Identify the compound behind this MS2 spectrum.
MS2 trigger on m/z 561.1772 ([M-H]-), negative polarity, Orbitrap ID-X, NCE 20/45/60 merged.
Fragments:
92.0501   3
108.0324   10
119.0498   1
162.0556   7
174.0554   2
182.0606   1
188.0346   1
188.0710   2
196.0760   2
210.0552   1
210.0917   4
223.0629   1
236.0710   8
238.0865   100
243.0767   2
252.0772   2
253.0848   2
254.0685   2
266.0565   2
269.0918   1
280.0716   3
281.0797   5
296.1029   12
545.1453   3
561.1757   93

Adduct [M-H]- -> M = 561.1772 + 1.0073 = 562.1845 Da
321 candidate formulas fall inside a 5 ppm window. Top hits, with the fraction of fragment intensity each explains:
C27H27ClN8O4 +0.2 ppm, 100%
C24H30N6O8S -0.2 ppm, 100%
C26H27N8O5P +0.5 ppm, 100%
C32H26N4O6 -1.3 ppm, 100%
Candidate C32H26N4O6 preferred (-1.3 ppm, RDBE 22); candidates such as C27H27ClN8O4 achieve the same coverage only with more heteroatom kinds.
Fragment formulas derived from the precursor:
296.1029 C16H14N3O3-, loss of C16H11NO3
280.0716 C15H10N3O3-, loss of C17H15NO3
238.0865 C15H12NO2-, loss of C17H13N3O4
236.0710 C15H10NO2-, loss of C17H15N3O4
210.0917 C14H12NO-, loss of C18H13N3O5
162.0556 C9H8NO2-, loss of C23H17N3O4
108.0324 C5H4N2O-, loss of C27H21N2O5
Proposed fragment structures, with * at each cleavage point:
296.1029 *Nc1ccc(Oc2ccnc3cc(OC)c(OC)cc23)cn1
238.0865 *c1cc2c(n(-c3ccccc3)c1=O)CCCC2=O
236.0710 *c1cc2c(n(-c3ccccc3)c1=O)CCCC2=O
162.0556 *c1cc2c(n(*)c1=O)CCCC2=O
Everything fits COc1cc2nccc(Oc3ccc(NC(=O)c4cc5c(n(-c6ccccc6)c4=O)CCCC5=O)nc3)c2cc1OC, a C32H26N4O6 molecule.
